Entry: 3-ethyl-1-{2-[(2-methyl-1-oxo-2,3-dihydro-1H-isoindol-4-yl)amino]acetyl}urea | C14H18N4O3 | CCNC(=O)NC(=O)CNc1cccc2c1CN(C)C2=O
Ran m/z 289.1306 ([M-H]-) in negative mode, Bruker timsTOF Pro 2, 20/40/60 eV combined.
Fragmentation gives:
173.0721  5 (C10H9N2O-)
175.0881  7 (C10H11N2O-)
200.0819  7 (C11H10N3O-)
218.0927  100 (C11H12N3O2-)
